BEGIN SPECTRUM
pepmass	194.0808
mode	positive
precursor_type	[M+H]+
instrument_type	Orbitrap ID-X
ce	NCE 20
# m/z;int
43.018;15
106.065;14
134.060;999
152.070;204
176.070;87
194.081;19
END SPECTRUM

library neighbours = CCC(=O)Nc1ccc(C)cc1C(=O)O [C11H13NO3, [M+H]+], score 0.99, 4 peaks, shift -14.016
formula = C10H11NO3
fragments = 176.070 C10H10NO2+; 152.070 C8H10NO2+; 134.060 C8H8NO+
neutral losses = H2O (water) to 176.070, C2H2O (ketene) to 152.070
smiles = CC(=O)N(C)c1ccccc1C(=O)O
